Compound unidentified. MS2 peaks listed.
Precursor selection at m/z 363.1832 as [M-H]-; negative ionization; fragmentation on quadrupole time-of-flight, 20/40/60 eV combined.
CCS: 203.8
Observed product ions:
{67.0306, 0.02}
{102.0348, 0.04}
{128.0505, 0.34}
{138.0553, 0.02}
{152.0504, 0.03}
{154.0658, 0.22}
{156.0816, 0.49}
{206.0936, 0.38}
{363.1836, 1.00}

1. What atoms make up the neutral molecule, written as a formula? C21H24N4O2
2. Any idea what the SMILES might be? c1ccc(C2(C(=O)NC3CC(Cn4ccnc4)CC3O)CCC2)cc1C#N
3. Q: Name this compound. rac-1-(3-cyanophenyl)-N-[(1R,2R)-2-hydroxy-4-[(1H-imidazol-1-yl)methyl]cyclopentyl]cyclobutane-1-carboxamide
